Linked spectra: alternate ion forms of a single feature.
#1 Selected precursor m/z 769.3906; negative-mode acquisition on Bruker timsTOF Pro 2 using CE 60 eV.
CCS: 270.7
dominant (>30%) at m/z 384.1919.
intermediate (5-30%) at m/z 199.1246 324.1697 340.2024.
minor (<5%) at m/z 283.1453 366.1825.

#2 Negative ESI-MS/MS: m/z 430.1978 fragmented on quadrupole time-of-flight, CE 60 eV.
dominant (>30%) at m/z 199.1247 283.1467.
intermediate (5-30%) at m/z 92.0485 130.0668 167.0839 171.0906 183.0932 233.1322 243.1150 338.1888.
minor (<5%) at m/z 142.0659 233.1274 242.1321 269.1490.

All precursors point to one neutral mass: 385.1989 from 769.3906 as [2M-H]-; 385.1996 from 430.1978 as [M+HCOO]-.
Elemental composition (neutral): C21H27N3O4
Determine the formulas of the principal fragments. from the [2M-H]- precursor, 384.1919 C21H26N3O4-, 340.2024 C20H26N3O2-, 283.1453 C17H19N2O2-, 199.1246 C13H15N2-
Proposed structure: Cc1nn(-c2ccc(C(=O)NC(C)C3CCOC3)cc2)c(C)c1CCC(=O)O
